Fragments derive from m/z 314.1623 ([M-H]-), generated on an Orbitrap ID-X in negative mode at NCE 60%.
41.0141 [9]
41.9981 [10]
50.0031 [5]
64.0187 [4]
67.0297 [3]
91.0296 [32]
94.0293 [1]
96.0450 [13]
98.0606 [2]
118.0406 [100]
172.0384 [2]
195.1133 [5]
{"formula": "C16H21N5O2", "fragments": "195.1133 C10H15N2O2-, 118.0406 C6H4N3-, 96.0450 C5H6NO-, 67.0297 C3H3N2-, 64.0187 C4H2N-, 50.0031 C3N-, 41.9981 CNO-, 41.0141 CHN2-", "diagnostic_ions": "41.9981 = cyanate", "groups": "amide, lactam, pyridine", "smiles": "O=C(NC(c1nnc2ccccn12)C(C)C)C1CCCC(=O)N1"}
